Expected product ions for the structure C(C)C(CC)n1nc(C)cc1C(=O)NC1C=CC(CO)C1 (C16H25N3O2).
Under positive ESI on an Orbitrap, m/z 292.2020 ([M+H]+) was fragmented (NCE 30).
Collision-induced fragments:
Major (30-100%): 126.066 [C5H8N3O+] / 127.050. Moderate (5-30%): 109.039 [C5H5N2O+] / 79.054 [C6H7+]. Minor (0-5%): 183.113.
